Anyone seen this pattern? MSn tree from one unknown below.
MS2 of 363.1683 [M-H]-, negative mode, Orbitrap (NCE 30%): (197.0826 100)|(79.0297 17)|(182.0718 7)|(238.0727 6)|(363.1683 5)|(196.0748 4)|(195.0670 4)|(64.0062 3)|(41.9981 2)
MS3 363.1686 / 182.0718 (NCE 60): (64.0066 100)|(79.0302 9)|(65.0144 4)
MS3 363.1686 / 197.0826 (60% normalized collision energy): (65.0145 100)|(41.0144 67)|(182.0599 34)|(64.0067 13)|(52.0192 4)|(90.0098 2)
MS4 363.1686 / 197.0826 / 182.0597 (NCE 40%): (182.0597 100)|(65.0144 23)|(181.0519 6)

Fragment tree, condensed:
C18H19N8O-, minus C7H11N5O gives C11H8N3-
C18H19N8O-, minus C7H10N4O gives C11H9N4-, minus CH3 gives C10H6N4-
Question: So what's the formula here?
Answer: C18H20N8O
Question: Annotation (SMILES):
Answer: Cc1c(C(=O)Nc2[nH]nc3c2c(-c2ccccc2)nn3C)nnn1C(C)C
